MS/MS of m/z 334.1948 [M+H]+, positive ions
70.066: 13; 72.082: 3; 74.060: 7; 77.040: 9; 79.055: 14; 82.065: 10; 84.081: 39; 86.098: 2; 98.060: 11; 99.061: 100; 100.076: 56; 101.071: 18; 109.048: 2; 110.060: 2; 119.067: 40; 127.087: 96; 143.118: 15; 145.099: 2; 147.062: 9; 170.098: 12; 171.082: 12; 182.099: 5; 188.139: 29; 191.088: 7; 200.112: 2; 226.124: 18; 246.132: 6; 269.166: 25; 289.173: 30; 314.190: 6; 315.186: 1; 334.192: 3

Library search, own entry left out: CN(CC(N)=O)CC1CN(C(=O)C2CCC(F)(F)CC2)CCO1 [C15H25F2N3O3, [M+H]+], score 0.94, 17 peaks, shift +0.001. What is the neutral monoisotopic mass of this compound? 333.1864. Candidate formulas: C18H27N3OS (+0.1 ppm), C15H25F2N3O3 (+3.4 ppm), C14H27N3O6 (-7.4 ppm); 28 CHNOPSFCl formulas within 10 ppm. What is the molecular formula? C15H25F2N3O3. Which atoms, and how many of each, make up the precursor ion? C15H26F2N3O3+. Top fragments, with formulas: 289.173 C14H23F2N2O2+, 269.166 C14H22FN2O2+, 188.139 C8H18N3O2+, 127.087 C6H11N2O+, 119.067 C6H9F2+, 100.076 C5H10NO+, 99.061 C6H8F+, 84.081 C5H10N+. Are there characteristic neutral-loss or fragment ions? 100.076 = methylene-morpholinium. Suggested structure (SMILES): CN(CC(N)=O)CC1CN(C(=O)C2CCCC(F)(F)C2)CCO1. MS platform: Bruker timsTOF Pro 2. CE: 40 eV. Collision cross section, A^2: 177.6.
